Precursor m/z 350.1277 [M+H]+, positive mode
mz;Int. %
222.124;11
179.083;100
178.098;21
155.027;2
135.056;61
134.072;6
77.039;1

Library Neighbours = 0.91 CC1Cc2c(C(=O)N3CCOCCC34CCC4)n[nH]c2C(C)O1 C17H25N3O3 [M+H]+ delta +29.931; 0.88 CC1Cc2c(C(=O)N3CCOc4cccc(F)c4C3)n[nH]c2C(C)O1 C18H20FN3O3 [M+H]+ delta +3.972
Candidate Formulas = C15H19N5O3S (-1.3 ppm), C17H20ClN3O3 (+3.2 ppm), C12H25F2NO4S2 (+3.2 ppm), C11H21ClN7O2P (+6.1 ppm); 82 CHNOPSFCl formulas within 10 ppm
Formula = C17H20ClN3O3
Fragments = 222.124 C11H16N3O2+; 135.056 C7H7N2O+; 134.072 C7H8N3+
Groups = amide, benzene ring, pyrazole, aryl chloride
Smiles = c1ccc(OCCNC(=O)c2n[nH]c3c2CC(C)OC3C)c(Cl)c1
Instrument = Bruker timsTOF Pro 2
Collision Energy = 40 eV
Ccs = 182.8
